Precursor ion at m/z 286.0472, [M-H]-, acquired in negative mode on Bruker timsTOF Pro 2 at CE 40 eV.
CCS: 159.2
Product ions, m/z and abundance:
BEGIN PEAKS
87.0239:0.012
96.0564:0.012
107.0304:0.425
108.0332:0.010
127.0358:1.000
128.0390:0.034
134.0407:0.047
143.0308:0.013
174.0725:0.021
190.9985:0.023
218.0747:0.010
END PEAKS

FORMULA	C11H11F2N3O2S
FRAGMENTS	127.0358 C7H5F2-; 107.0304 C7H4F-
SMILES	Cc1cc(F)c(S(=O)(=O)Nc2c[nH]nc2C)cc1F
NAME	2,5-difluoro-4-methyl-N-(3-methyl-1H-pyrazol-4-yl)benzene-1-sulfonamide
